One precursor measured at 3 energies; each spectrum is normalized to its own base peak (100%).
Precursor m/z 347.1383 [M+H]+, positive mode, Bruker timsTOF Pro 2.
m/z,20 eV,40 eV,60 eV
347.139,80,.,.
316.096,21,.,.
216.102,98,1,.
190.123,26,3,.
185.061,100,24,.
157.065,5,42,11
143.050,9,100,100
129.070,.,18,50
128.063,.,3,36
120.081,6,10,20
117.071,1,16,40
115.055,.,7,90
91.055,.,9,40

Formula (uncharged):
C16H18F4N2O2
Output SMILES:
CN1C(=O)CCC(C(=O)NCC(F)(F)C(F)F)C1c1ccccc1
